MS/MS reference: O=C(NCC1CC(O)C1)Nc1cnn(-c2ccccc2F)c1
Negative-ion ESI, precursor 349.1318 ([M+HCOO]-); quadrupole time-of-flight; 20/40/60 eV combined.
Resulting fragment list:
mz=84.046; intensity=31 / mz=96.045; intensity=22 / mz=98.061; intensity=82 / mz=126.055; intensity=297 / mz=149.052; intensity=126 / mz=176.063; intensity=270 / mz=182.036; intensity=22 / mz=202.042; intensity=45 / mz=303.127; intensity=999
